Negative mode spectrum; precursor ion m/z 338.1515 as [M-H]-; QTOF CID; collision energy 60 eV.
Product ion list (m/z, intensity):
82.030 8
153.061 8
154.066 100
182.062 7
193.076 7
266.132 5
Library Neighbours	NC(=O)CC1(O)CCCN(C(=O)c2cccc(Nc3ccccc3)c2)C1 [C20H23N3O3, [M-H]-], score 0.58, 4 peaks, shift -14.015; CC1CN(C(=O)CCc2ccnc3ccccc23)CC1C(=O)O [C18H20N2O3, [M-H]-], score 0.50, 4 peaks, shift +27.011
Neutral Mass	339.1583
Candidate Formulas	C19H21N3O3 (+1.4 ppm), C16H28ClF2NS (-3.3 ppm), C18H26ClNO3 (-4.0 ppm), C15H17N9O (+9.3 ppm); 46 CHNOPSFCl formulas within 10 ppm
Formula	C19H21N3O3
Fragments	193.076 C13H9N2-, 154.066 C11H8N-, 82.030 C4H4NO-
Smiles	CC(=O)N1CC(O)CC1C(=O)NCc1ccnc(-c2ccccc2)c1
